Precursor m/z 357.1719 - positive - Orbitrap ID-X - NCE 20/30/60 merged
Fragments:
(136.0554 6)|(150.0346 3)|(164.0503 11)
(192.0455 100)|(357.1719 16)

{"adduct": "[M+H]+", "formula": "C19H21FN4O2", "smiles": "Cn1nccc1C1CCCN(C(=O)c2cc3c(cc2F)NC(=O)CC3)C1"}
